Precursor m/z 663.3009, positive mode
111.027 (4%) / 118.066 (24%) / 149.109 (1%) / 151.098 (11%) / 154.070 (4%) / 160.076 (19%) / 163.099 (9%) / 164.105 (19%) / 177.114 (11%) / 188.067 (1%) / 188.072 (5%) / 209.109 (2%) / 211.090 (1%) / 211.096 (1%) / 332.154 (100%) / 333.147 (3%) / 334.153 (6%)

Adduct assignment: [2M+H]+
Enter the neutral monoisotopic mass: 331.1467
Chemical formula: C16H21N5OS
Annotated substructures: amide; tertiary amine; thiophene
Name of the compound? 2-{3-cyclopropyl-5H,6H,7H,8H-[1,2,4]triazolo[4,3-a]pyrazin-7-yl}-N-[2-(thiophen-3-yl)ethyl]acetamide
Structure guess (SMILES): O=C(CN1CCn2c(nnc2C2CC2)C1)NCCc1ccsc1
Instrument: Bruker timsTOF Pro 2
Collision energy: 60 eV
CCS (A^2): 251.4
